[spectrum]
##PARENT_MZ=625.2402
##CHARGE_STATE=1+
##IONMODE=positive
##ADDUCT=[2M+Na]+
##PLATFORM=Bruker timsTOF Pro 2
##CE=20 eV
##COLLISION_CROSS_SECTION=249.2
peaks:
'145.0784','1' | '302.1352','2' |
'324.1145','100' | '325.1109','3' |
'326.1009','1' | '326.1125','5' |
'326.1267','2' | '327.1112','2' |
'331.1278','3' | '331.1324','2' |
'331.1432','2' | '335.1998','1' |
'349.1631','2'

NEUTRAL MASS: 301.1249
FORMULA: C16H19N3OS
FRAGMENTS: 324.1145 C16H19N3NaOS+
RDBE: 9
SMILES: Cc1cncc(C(=O)NC2(c3nc(C)cs3)CCCC2)c1
